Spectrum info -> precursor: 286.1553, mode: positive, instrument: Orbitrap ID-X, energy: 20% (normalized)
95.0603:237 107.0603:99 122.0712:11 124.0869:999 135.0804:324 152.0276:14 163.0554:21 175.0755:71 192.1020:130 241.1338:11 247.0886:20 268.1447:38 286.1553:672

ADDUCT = [M+H]+
FORMULA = C16H19N3O2
SMILES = C1c2cn[nH]c2CCN1C(=O)C(C)c1cccc(OC)c1
